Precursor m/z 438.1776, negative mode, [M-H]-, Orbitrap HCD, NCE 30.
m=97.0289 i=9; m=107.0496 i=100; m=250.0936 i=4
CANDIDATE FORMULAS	C14H26F5N5O5 (-1.2 ppm), C22H25N5O5 (-1.6 ppm), C21H31FN3O2PS (-2.2 ppm), C22H28ClF2N3O2 (+2.4 ppm), C21H28F2N3O3P (+2.8 ppm); 76 CHNOPSFCl formulas within 5 ppm
FORMULA	C22H25N5O5
FRAGMENTS	250.0936 C10H12N5O3-; 107.0496 C7H7O-
SMILES	Cc1ccccc1OCC(O)Cn1c(NCc2ccco2)nc2c1c(=O)n(C)c(=O)n2C
